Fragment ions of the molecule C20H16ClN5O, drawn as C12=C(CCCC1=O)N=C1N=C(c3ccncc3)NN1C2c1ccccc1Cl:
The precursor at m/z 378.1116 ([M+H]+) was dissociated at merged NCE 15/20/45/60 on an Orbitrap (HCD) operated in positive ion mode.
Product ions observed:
MZ = 55.0178,80.0493,92.0494,119.0604,158.0839,165.0661,213.0774,223.0983,241.1086,271.0385,299.0700,378.1115
relative abundance = 6,24,3,3,4,6,2,3,26,4,51,100
